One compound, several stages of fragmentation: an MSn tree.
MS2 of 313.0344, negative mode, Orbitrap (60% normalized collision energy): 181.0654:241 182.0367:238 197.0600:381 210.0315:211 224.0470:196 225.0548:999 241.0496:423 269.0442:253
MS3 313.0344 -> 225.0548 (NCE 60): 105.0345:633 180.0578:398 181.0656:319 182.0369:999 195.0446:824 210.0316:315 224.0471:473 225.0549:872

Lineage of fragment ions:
C16H9O7- -(C2O4)-> C14H9O3-
1. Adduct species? [M-H]-
2. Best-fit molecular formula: C16H10O7
3. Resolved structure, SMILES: Cc1cc2c(c(O)c1C(=O)O)C(=O)c1c(O)cc(O)cc1C2=O
4. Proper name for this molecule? Endocrocin
